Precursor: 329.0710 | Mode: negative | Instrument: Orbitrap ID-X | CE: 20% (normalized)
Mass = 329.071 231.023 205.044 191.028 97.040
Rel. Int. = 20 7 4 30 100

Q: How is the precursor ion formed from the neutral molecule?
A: [M-H]-
Q: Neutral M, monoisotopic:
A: 330.0787
Q: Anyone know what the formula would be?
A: C15H14N4O3S
Q: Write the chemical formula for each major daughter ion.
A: 231.023 C11H7N2O2S-; 191.028 C9H7N2OS-; 97.040 C4H5N2O-
Q: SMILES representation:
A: Cc1cc(NC(=O)Cn2cnc3sc4c(c3c2=O)CCC4)no1
